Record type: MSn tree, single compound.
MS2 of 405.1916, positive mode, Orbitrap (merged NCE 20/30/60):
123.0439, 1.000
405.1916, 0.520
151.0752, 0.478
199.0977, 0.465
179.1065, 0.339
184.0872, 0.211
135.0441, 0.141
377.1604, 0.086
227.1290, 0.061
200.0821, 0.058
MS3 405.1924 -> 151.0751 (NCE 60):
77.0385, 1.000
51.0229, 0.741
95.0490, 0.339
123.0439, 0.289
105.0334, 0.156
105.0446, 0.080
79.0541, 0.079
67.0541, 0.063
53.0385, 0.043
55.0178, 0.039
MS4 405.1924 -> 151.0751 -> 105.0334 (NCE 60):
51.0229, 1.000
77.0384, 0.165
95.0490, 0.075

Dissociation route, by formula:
C23H25N4O3+ -(C14H14N4O)-> C9H11O2+ -(C2H6O)-> C7H5O+
- How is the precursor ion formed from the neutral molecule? [M+H]+
- Predicted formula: C23H24N4O3
- Output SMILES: n1c(-c2cccc(-c3ccnn3C)c2)noc1Cc1ccc(OCC)c(OCC)c1
- Which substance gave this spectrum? 5-[(3,4-DIETHOXYPHENYL)METHYL]-3-[3-(1-METHYL-1H-PYRAZOL-5-YL)PHENYL]-1,2,4-OXADIAZOLE
